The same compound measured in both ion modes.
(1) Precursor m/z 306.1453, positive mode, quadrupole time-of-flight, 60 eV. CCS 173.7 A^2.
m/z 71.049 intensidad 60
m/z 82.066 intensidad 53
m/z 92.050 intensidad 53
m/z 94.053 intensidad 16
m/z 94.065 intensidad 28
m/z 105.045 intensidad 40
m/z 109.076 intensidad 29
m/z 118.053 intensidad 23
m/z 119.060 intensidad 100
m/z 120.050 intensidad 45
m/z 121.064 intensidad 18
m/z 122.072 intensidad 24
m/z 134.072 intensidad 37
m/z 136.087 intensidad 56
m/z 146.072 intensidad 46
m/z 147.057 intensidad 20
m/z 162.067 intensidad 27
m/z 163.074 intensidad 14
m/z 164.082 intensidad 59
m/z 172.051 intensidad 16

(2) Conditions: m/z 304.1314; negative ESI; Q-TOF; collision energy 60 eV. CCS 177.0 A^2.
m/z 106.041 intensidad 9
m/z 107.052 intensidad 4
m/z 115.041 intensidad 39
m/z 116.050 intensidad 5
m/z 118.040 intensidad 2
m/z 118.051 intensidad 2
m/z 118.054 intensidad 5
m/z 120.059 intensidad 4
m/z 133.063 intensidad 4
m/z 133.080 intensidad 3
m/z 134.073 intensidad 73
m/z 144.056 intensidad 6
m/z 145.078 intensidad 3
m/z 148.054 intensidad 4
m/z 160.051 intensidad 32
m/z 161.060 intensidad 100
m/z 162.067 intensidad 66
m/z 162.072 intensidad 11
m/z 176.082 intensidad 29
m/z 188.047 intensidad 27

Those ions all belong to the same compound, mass 305.1380 from 306.1453 as [M+H]+, 305.1387 from 304.1314 as [M-H]-.
Q: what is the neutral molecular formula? C15H19N3O4. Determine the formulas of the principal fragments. from the [M-H]- precursor, 148.054 C7H6N3O-; 134.073 C7H8N3-; 120.059 C6H6N3-; 118.054 C7H6N2-; 106.041 C5H4N3-. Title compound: N-[1-(2-hydroxyethyl)-3-(2-methylfuran-3-yl)-1H-pyrazol-5-yl]oxolane-2-carboxamide. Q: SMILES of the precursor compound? n1(CCO)nc(-c2ccoc2C)cc1NC(=O)C1CCCO1.
